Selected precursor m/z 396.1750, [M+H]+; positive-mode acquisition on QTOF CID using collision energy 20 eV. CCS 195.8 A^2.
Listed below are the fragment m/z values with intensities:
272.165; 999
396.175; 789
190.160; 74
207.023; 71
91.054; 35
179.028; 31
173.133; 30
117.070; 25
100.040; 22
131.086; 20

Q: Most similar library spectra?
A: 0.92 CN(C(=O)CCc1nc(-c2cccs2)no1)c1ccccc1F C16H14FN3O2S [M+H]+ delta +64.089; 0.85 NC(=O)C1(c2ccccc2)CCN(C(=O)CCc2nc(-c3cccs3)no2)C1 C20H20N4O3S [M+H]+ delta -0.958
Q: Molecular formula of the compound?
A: C22H25N3O2S
Q: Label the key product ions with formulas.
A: 190.160 C13H20N+, 179.028 C8H7N2OS+, 91.054 C7H7+
Q: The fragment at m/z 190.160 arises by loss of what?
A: C9H6N2O2S
Q: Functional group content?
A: amide, benzene ring, pyrrolidine, thiophene
Q: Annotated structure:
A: CCC(c1ccccc1)C1CCCN1C(=O)CCc1nc(-c2cccs2)no1
